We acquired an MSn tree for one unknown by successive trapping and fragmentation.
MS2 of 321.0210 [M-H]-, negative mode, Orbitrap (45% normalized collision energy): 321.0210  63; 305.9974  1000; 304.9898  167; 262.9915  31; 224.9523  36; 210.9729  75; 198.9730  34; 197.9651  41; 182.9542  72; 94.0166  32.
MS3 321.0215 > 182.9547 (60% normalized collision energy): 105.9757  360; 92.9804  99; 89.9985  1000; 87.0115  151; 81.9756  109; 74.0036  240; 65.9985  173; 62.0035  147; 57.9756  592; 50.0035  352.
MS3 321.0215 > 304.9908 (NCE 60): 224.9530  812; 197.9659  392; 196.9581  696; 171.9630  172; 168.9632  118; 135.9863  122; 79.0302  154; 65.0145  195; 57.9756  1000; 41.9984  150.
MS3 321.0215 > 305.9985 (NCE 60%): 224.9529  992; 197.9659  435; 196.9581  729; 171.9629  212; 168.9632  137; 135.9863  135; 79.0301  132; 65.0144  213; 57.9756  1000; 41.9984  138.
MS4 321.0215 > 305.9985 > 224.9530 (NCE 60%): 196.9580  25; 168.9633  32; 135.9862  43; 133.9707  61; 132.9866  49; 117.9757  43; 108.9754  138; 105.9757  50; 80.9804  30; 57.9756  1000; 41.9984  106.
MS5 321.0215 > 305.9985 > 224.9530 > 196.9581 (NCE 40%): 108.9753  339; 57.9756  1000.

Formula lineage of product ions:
C13H10ClN4O2S- -(CH4)-> C12H6ClN4O2S-
C13H10ClN4O2S- -(CH3)-> C12H7ClN4O2S- -(C4H5N2)-> C8H2ClN2O2S- -(CO)-> C7H2ClN2OS-
{"formula": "C13H11ClN4O2S", "smiles": "COc1ccc(Cl)c2sc(NC(=O)c3ccnn3C)nc12"}
